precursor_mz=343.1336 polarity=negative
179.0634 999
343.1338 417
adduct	[M-H]-
neutral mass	344.1404
candidate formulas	C15H21F5O3 (-0.6 ppm), C18H21ClN4O (+1.4 ppm), C11H17F5N6O (+7.2 ppm), C21H17FN4 (-8.3 ppm); 70 CHNOPSFCl formulas within 10 ppm
formula	C18H21ClN4O
smiles	O=C(NCc1nncn1C1CC1)C1(c2cccc(Cl)c2)CCCC1
name	1-(3-chlorophenyl)-N-[(4-cyclopropyl-4H-1,2,4-triazol-3-yl)methyl]cyclopentane-1-carboxamide
instrument	Bruker timsTOF Pro 2
collision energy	20 eV
ccs	179.9
